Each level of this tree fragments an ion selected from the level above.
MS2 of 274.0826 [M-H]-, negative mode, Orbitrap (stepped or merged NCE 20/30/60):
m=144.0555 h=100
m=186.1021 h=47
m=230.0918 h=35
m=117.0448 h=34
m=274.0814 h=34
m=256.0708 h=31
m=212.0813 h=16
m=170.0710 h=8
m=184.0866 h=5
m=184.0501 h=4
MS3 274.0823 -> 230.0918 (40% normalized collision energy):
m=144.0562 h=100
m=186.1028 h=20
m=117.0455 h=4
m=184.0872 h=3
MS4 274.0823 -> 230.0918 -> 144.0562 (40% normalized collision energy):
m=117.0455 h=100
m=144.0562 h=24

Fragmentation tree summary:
C13H12N3O4- -(CO2)-> C12H12N3O2- -(C4H6O2)-> C8H6N3-
Question: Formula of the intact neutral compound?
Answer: C13H13N3O4
Question: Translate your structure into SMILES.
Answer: O=C(O)CCC(Nc1ncnc2ccccc12)C(=O)O
